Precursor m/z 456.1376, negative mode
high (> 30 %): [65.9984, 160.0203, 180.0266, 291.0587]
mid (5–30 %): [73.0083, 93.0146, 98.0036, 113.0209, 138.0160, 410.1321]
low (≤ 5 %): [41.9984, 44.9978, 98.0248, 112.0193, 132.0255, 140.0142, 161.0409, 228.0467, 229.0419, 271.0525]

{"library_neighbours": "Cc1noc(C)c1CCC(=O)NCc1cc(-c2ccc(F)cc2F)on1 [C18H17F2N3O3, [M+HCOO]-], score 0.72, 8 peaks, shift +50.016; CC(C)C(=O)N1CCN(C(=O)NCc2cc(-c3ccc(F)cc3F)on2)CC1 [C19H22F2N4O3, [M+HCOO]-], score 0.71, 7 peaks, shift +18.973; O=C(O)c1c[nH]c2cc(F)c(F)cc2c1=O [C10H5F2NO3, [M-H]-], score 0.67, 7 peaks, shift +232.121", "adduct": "[M+HCOO]-", "neutral_mass": "411.1394", "candidate_formulas": "C22H19F2N3O3 (-0.1 ppm), C18H18FN9S (+1.0 ppm), C15H19F2N9OS (-1.8 ppm); 80 CHNOPSFCl formulas within 5 ppm", "formula": "C22H19F2N3O3", "fragments": "291.0587 C14H9F2N2O3-; 180.0266 C9H4F2NO-; 65.9984 C3NO-", "groups": "amide, lactam, benzene ring, aryl fluoride", "smiles": "Cc1ccc(N2CC(C(=O)NCc3cc(-c4ccc(F)cc4F)on3)CC2=O)cc1", "instrument": "Orbitrap ID-X, MSn scans merged into one pseudo-MS2", "collision_energy": "merged NCE 15/20/40/60"}
